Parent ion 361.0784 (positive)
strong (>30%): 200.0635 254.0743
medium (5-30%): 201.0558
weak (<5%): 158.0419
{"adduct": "[M+H]+", "formula": "C13H14F2N4O4S", "smiles": "CN1CCC(c2nc(-c3cc(OCC(F)F)ccn3)no2)S1(=O)=O", "instrument": "Bruker timsTOF Pro 2", "collision_energy": "40 eV", "ccs": "183.9"}
